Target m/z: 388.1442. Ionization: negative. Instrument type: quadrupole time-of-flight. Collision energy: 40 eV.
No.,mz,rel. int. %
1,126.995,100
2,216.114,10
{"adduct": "[M-H]-", "formula": "C20H24ClN3O3", "precursor_ion": "C20H23ClN3O3-", "fragments": "216.114 C12H14N3O-; 126.995 C6H4ClO-", "smiles": "CC1Cc2c(C(=O)N3CCC(Oc4ccccc4Cl)CC3)n[nH]c2C(C)O1", "name": "rac-4-(2-chlorophenoxy)-1-[(5R,7S)-5,7-dimethyl-1H,4H,5H,7H-pyrano[3,4-c]pyrazole-3-carbonyl]piperidine"}
